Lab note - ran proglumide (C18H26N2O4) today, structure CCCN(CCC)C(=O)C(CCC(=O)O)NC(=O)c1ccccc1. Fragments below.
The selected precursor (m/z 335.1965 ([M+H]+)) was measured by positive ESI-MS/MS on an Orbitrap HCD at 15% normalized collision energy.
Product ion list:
strong (>30%): 102.1273 [C6H16N+] 234.0757 [C12H12NO4+]
medium (5-30%): 84.0440 [C4H6NO+] 206.0808 [C11H12NO3+]
weak (<5%): 105.0335 [C7H5O+]
